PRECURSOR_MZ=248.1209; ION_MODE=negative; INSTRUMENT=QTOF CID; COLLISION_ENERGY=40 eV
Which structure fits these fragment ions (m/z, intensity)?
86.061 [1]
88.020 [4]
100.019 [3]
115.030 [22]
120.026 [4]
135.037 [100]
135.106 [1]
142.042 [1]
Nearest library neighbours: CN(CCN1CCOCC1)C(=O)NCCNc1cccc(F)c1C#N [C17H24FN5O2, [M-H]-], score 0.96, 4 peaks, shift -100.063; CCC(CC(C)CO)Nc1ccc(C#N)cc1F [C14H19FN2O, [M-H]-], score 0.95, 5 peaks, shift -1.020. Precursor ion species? [M-H]-. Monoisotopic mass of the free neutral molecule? 249.1277. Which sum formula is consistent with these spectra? C13H16FN3O. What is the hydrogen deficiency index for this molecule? 7. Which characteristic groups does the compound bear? amide, aniline nitrogen, nitrile, benzene ring, aryl fluoride. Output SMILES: CC(C)C(=O)NCCNc1ccc(C#N)cc1F.
